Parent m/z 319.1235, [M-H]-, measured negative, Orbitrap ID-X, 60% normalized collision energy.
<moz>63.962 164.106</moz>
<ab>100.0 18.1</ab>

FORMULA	C15H20N4O2S
RDBE	8
GROUPS	sulfonamide; benzene ring; pyrimidine
SMILES	Cc1nc(N(C)C)nc(C)c1NS(=O)(=O)Cc1ccccc1
